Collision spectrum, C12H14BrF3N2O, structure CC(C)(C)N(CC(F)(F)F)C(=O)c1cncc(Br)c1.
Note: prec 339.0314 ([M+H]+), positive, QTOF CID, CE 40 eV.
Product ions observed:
{78.0346, 0.024} / {79.0417, 0.031} "C5H5N+" / {155.9447, 0.068} "C5H3BrN+" / {156.9524, 0.045} "C5H4BrN+" / {157.9601, 0.190} "C5H5BrN+" / {183.9396, 0.064} "C6H3BrNO+" / {185.9552, 0.099} "C6H5BrNO+" / {196.9713, 0.077} "C7H6BrN2+" / {211.9581, 0.021} "C7H5BrN2O+" / {212.9660, 0.033} "C7H6BrN2O+" / {242.9572, 0.023} "C8H5BrFN2O+" / {262.9628, 0.223} "C8H6BrF2N2O+" / {282.9692, 1.000} "C8H7BrF3N2O+"
CCS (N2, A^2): 166.0
